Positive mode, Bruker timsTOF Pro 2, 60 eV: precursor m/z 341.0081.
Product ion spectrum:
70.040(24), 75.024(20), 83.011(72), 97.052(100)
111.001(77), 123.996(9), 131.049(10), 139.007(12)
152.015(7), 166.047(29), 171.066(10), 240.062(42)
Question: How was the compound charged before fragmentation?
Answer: [M+H]+
Question: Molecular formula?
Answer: C10H8ClF3N4O2S
Question: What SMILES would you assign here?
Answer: O=S(=O)(Nc1ncn(CC(F)(F)F)n1)c1ccc(Cl)cc1
